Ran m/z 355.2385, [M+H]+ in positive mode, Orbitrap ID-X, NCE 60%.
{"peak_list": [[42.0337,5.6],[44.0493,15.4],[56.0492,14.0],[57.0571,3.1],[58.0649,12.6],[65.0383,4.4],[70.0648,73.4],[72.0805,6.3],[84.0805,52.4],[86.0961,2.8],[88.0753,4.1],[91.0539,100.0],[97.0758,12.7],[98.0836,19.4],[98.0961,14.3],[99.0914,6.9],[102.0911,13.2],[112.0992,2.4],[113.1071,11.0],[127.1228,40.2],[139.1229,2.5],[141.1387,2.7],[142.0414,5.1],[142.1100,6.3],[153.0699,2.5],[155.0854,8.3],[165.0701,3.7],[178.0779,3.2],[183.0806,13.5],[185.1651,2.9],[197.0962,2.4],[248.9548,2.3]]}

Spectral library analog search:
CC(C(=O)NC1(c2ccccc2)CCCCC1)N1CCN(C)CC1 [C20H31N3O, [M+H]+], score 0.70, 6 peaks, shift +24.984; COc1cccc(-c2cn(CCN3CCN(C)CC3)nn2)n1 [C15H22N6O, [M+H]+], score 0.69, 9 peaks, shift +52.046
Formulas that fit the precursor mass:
C22H30N2O2 (+1.4 ppm), C19H31FN2O3 (-1.8 ppm), C12H28F2N8O2 (+2.5 ppm), C19H34ClF3 (+3.1 ppm), C12H31FN8OS (-3.8 ppm); 14 CHNOPSFCl formulas within 5 ppm
Composition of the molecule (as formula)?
C22H30N2O2
Can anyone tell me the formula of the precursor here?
C22H31N2O2+
Fragmentation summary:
91.0539 C7H7+; 84.0805 C5H10N+; 70.0648 C4H8N+
Deduced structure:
OCCCN1CCN(CCCOc2ccccc2-c2ccccc2)CC1
